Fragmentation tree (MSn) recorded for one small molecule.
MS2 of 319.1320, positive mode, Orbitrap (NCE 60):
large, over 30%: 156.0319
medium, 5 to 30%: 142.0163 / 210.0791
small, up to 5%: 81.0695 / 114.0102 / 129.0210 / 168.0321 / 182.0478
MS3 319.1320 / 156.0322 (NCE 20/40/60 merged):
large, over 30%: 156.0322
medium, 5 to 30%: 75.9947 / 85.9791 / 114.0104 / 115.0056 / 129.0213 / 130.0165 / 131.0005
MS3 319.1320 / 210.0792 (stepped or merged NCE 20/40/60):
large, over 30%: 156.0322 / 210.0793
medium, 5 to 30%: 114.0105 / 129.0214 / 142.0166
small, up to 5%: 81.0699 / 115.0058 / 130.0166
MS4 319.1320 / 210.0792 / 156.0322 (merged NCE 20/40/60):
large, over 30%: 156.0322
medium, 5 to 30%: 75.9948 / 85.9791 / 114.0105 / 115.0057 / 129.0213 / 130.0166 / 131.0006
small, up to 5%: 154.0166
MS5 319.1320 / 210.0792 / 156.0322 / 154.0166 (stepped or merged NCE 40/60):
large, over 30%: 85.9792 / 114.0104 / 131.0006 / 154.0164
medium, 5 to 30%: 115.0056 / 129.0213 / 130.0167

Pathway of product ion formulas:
C16H20ClN4O+, minus C10H13NO gives C6H7ClN3+
C16H20ClN4O+, minus C6H7NO gives C10H13ClN3+, minus C4H6 gives C6H7ClN3+, minus H2 gives C6H5ClN3+
1. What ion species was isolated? [M+H]+
2. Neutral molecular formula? C16H19ClN4O
3. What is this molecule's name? 5-chloro-2-(3-{[(6-methylpyridin-2-yl)oxy]methyl}piperidin-1-yl)pyrimidine
4. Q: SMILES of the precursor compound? Cc1cccc(OCC2CCCN(c3ncc(Cl)cn3)C2)n1
